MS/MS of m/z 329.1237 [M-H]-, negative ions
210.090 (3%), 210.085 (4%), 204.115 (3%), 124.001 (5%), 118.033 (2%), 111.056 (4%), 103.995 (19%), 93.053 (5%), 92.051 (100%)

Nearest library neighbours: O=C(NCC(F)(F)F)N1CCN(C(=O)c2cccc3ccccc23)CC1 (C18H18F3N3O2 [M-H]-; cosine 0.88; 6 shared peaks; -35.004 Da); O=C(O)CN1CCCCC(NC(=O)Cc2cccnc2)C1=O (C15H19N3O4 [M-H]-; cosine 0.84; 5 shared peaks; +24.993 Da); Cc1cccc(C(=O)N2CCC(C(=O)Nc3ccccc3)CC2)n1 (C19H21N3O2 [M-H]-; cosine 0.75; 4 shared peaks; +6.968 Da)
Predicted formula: C14H17F3N4O2
Give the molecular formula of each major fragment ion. 204.115 C11H14N3O-; 124.001 C3HF3NO-; 111.056 C5H7N2O-; 103.995 C3F2NO-; 92.051 C6H6N-
What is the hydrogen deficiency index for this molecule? 7
Structure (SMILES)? O=C(Cc1ccccn1)N1CCN(C(=O)NCC(F)(F)F)CC1
MS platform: Bruker timsTOF Pro 2
CE: 40 eV
Collision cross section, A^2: 176.9
